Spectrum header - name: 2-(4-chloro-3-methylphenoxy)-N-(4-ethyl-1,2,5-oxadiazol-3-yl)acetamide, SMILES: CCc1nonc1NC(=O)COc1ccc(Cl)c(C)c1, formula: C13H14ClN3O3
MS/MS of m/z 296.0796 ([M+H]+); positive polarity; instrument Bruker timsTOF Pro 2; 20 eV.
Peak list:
# | m/z | INTENSITY
1 | 155.0264 | 1.00
2 | 154.0612 | 0.26
3 | 183.0225 | 0.20
4 | 125.0714 | 0.12
5 | 278.0700 | 0.11
6 | 124.0631 | 0.10
7 | 127.0310 | 0.09
8 | 181.0302 | 0.08
9 | 207.0327 | 0.07
CCS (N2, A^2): 167.4
